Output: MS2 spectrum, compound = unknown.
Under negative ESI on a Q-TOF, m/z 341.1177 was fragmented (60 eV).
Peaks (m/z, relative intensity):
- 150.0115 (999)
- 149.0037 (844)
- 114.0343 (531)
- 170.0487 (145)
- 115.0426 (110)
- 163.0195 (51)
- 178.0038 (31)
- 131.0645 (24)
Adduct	[M-H]-
Formula	C18H19ClN4O
Smiles	CN(CC1CCn2ccnc2C1)C(=O)c1cc2ccc(Cl)cc2[nH]1
